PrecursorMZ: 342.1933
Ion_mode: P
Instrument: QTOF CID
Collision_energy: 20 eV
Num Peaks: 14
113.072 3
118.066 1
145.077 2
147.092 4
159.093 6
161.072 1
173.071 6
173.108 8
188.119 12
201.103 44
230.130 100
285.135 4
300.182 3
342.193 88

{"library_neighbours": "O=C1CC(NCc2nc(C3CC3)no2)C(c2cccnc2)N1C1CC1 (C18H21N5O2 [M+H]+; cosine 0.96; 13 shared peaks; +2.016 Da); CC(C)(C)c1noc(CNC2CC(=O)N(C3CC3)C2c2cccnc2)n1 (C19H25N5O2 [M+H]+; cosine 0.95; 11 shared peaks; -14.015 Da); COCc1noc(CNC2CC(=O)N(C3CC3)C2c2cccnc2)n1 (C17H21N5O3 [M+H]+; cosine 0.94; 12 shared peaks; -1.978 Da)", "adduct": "[M+H]+", "neutral_mass": "341.1852", "candidate_formulas": "C15H32FNO2S2 (+0.5 ppm), C18H23N5O2 (+2.5 ppm), C12H25F2N5O4 (-4.2 ppm), C11H28N5O5P (+9.4 ppm), C16H22F3N5 (+9.7 ppm); 32 CHNOPSFCl formulas within 10 ppm", "formula": "C18H23N5O2", "groups": "lactam; secondary amine; pyridine", "smiles": "CC(C)c1noc(CNC2CC(=O)N(C3CC3)C2c2cccnc2)n1", "name": "(4R,5S)-1-cyclopropyl-4-({[3-(propan-2-yl)-1,2,4-oxadiazol-5-yl]methyl}amino)-5-(pyridin-3-yl)pyrrolidin-2-one"}
